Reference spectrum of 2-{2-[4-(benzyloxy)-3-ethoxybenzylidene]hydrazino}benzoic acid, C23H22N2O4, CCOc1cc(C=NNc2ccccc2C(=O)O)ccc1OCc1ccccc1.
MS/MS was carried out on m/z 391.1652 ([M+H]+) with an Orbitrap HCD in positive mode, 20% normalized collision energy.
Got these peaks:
strong (>30%): 138.0551 [C7H8NO2+] 254.1176 [C16H16NO2+]
medium (5-30%): 91.0543 [C7H7+] 94.0652 [C6H8N+] 120.0445 [C7H6NO+] 137.0473 [C7H7NO2+] 373.1548 [C23H21N2O3+] 391.1654 [C23H23N2O4+]
